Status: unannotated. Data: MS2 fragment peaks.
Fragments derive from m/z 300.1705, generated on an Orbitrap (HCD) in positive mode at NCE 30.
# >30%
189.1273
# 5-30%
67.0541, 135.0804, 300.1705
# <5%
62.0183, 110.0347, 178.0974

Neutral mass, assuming [M+H]+: 300.1705 - 1.0073 = 299.1632 Da.
Elemental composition C17H21N3O2 (-0.5 ppm, RDBE 9), picked from 12 formulas within 5 ppm.
Annotated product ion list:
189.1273 C13H17O+, loss of C4H5N3O
135.0804 C9H11O+, loss of C8H11N3O
110.0347 C4H4N3O+, loss of C13H18O
67.0541 C5H7+, loss of C12H15N3O2
Product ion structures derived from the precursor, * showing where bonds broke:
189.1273 *C1(c2ccc(C)c(OC)c2)CCCC1
110.0347 *C(=O)Nc1cn[nH]c1
67.0541 *C1(*)CCCC1
Answer: C17H21N3O2, COc1cc(C2(C(=O)Nc3cn[nH]c3)CCCC2)ccc1C
